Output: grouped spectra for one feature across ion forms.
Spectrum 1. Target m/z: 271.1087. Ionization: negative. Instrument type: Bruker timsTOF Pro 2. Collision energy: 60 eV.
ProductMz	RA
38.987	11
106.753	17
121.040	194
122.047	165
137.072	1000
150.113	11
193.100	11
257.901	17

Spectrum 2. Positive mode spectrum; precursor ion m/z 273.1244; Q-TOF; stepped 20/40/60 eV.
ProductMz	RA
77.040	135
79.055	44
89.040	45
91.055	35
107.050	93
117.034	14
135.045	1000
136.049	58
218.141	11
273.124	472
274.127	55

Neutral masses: 272.1160 from 271.1087 as [M-H]-; 272.1171 from 273.1244 as [M+H]+.
1. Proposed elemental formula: C15H16N2O3
2. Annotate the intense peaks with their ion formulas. from the [M-H]- precursor, 137.072 C7H9N2O-; 122.047 C6H6N2O-; 121.040 C6H5N2O-
3. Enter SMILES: CC(C)c1cc(=O)n(Cc2cccc(C(=O)O)c2)cn1
